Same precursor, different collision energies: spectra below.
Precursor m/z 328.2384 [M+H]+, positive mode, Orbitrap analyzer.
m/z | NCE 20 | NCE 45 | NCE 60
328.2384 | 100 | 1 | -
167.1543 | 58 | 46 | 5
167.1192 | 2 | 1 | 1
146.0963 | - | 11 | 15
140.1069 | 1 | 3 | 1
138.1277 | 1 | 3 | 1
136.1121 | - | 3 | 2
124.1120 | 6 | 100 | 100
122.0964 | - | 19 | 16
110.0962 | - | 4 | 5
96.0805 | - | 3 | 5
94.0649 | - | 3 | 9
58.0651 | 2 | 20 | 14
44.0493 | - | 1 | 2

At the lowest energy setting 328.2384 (C20H30N3O+) is the base peak; at the highest, 124.1120 (C8H14N+) is.
- Note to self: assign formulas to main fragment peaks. 167.1543 C10H19N2+, 146.0963 C10H12N+, 124.1120 C8H14N+, 122.0964 C8H12N+, 58.0651 C3H8N+
- Composition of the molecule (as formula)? C20H29N3O
- Structure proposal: CN1CCCC2(CCN(CC(=O)Nc3ccc4c(c3)CCC4)C2)C1
